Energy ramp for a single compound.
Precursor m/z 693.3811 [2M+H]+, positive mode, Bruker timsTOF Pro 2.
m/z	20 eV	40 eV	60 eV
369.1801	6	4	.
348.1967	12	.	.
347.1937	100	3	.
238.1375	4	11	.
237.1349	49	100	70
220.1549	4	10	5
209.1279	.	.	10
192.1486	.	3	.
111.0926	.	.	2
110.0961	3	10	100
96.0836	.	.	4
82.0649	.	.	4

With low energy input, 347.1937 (C15H23N8O2+) is the prominent product ion; with high energy input, 110.0961 (C7H12N+) is.
1. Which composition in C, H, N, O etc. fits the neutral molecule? C15H22N8O2
2. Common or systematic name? methyl 1-{1-[1-(1-cyclopropyl-1H-1,2,3,4-tetrazol-5-yl)ethyl]piperidin-3-yl}-1H-1,2,3-triazole-4-carboxylate
3. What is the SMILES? COC(=O)c1cn(C2CCCN(C(C)c3nnnn3C3CC3)C2)nn1
